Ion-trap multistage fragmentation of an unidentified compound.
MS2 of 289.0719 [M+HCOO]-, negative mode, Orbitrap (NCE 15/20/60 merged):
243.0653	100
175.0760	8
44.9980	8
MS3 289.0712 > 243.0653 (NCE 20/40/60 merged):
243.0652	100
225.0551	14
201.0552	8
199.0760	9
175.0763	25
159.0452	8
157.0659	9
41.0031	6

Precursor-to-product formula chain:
C15H13O6- -(CH2O2)-> C14H11O4-
What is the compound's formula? C14H12O4
Compound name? Oxyresveratrol
Compound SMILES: Oc1cc(O)cc(C=Cc2ccc(O)cc2O)c1
Which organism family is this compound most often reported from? Moraceae
